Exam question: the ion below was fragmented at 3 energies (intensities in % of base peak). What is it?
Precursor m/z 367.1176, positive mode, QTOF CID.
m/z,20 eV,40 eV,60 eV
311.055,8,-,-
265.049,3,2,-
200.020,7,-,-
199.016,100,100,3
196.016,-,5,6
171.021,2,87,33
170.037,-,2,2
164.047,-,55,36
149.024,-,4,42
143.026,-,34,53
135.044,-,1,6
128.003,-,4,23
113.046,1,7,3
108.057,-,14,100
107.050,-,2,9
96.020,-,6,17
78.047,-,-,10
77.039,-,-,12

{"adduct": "[M+H]+", "fragments": "199.016 C9H8ClO3+, 171.021 C8H8ClO2+, 149.024 C8H5O3+, 143.026 C7H8ClO+, 96.020 C3H2N3O+, 78.047 C6H6+, 77.039 C6H5+", "formula": "C16H19ClN4O4", "smiles": "COc1ccc(C(NC(=O)c2ncn(C(C)(C)C)n2)C(=O)O)cc1Cl", "name": "2-[(1-tert-butyl-1H-1,2,4-triazol-3-yl)formamido]-2-(3-chloro-4-methoxyphenyl)acetic acid"}
